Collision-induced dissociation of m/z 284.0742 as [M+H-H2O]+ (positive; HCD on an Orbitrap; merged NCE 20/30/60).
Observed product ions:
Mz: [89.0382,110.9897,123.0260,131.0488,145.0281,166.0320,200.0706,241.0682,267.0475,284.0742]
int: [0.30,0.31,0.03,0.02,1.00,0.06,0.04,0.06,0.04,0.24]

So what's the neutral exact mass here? 301.0773. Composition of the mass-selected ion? C16H14NO2S+. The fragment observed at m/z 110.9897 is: C5H3OS+. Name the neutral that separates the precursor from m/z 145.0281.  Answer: C7H9NS. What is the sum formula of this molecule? C16H15NO3S. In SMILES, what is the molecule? OC(C)(CNC(=O)c1cc2ccccc2o1)c1cccs1.
